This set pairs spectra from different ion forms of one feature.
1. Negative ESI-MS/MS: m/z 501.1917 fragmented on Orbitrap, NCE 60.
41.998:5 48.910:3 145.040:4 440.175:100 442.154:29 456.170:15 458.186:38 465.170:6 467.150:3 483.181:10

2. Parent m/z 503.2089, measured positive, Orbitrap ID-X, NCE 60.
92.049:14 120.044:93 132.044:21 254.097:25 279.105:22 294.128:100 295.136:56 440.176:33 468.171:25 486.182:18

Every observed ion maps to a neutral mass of 502.1990 from 501.1917 as [M-H]-; 502.2016 from 503.2089 as [M+H]+.
{"formula": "C31H26N4O3", "fragments": "from the [M+H]+ precursor, 486.182 C31H24N3O3+, 468.171 C31H22N3O2+, 440.176 C30H22N3O+, 295.136 C22H17N+, 294.128 C22H16N+", "smiles": "Cc1c(-c2ccc(C(N)=O)c3[nH]c4cc(C(C)(C)O)ccc4c23)cccc1-n1cnc2ccccc2c1=O"}
